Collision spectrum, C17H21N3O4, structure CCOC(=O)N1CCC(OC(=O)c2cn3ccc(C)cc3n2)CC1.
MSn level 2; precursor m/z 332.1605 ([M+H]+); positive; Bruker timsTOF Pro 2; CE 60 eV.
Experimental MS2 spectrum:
159.0560 100 "C9H7N2O+", 131.0609 76 "C8H7N2+", 84.0809 46 "C5H10N+", 104.0499 35, 77.0388 22, 82.0650 5 "C5H8N+", 79.0544 5, 128.0712 3 "C6H10NO2+"
